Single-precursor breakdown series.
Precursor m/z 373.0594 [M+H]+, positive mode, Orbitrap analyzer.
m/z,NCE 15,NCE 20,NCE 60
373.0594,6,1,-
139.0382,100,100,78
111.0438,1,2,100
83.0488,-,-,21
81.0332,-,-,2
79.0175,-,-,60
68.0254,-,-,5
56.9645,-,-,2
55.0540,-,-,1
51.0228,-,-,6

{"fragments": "111.0438 C6H7O2+, 83.0488 C5H7O+, 79.0175 C5H3O+", "formula": "C16H12N4O5S", "smiles": "c1(-c2ccco2)cc2c(=O)[nH]nc(SCc3ccc(C(=O)OC)o3)n2n1", "name": "METHYL 5-({[2-(FURAN-2-YL)-4-OXO-4H,5H-PYRAZOLO[1,5-D][1,2,4]TRIAZIN-7-YL]SULFANYL}METHYL)FURAN-2-CARBOXYLATE"}
